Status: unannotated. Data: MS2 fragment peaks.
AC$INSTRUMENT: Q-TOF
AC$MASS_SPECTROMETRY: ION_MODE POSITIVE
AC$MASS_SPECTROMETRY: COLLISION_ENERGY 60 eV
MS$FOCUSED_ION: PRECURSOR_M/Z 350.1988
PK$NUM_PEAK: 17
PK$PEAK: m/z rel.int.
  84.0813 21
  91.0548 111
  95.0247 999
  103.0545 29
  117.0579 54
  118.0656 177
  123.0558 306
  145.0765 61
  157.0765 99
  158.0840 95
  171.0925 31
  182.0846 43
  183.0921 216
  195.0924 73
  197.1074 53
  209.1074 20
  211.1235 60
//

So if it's [M+H]+, the molecule itself is 350.1988 - 1.0073 = 349.1915 Da.
How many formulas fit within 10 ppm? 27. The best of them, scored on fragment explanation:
C17H24FN5O2 +0.3 ppm, 96%
C18H28N3O2P -1.1 ppm, 96%
C20H23N5O +3.6 ppm, 100%
C17H27N5OS -6.0 ppm, 96%
Consensus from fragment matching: C20H23N5O (+3.6 ppm error, RDBE 12).
Peak-by-peak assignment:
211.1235 C14H15N2+, loss of C6H9N3O
195.0924 C13H11N2+, loss of C7H13N3O
183.0921 C12H11N2+, loss of C8H13N3O
158.0840 C10H10N2+, loss of C10H14N3O
157.0765 C10H9N2+, loss of C10H15N3O
145.0765 C9H9N2+, loss of C11H15N3O
123.0558 C6H7N2O+, loss of C14H17N3
118.0656 C8H8N+, loss of C12H16N4O
95.0247 C4H3N2O+, loss of C16H21N3
Conclusion: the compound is CCn1nccc1C(=O)N1CCCCC1c1nc(-c2ccccc2)c[nH]1, formula C20H23N5O.
